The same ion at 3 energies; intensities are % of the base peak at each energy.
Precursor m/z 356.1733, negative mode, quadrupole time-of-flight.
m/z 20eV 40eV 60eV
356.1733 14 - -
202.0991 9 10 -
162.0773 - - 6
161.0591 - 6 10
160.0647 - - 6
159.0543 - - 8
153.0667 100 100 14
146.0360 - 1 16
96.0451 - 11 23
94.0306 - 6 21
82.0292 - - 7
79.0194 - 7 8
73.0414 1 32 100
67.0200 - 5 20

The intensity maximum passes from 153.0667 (C7H9N2O2-) at low energy to 73.0414 (C2H5N2O-) at high energy.
Adduct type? [M-H]-
What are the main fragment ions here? 153.0667 C7H9N2O2-, 96.0451 C5H6NO-, 94.0306 C5H4NO-, 73.0414 C2H5N2O-, 67.0200 C4H3O-
What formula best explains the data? C18H23N5O3
Which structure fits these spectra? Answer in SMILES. Cn1nccc1C1C(NCC(=O)NCc2ccco2)CC(=O)N1C1CC1
